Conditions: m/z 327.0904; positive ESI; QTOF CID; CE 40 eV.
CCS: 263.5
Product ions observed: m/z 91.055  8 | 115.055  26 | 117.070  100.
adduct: [M+H]+
neutral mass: 326.0837
candidate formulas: C13H18ClF3N2S (0.0 ppm), C16H14N4O2S (-1.9 ppm), C10H17Cl2FN6O (+1.9 ppm), C9H19F4N2O2PS (-3.0 ppm), C12H16F2O8 (+5.5 ppm); 81 CHNOPSFCl formulas within 10 ppm
formula: C16H14N4O2S
smiles: O=C(Cc1csc(-c2nnc[nH]2)n1)OCC=Cc1ccccc1
name: 3-phenylprop-2-en-1-yl 2-[2-(4H-1,2,4-triazol-3-yl)-1,3-thiazol-4-yl]acetate
